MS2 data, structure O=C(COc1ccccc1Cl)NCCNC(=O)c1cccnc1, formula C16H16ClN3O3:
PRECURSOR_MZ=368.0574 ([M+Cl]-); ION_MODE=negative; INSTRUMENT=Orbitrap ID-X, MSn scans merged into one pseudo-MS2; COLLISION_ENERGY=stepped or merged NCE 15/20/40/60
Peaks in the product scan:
Abundant [over 30%]	368.0573 332.0801 [C16H15ClN3O3-] 126.9956 [C6H4ClO-] 122.0248
Less abundant [5 to 30%]	126.0115 78.0349 [C5H4N-]
Low abundance [up to 5%]	136.0399 184.0173 [C8H7ClNO2-] 41.9984 [CNO-]
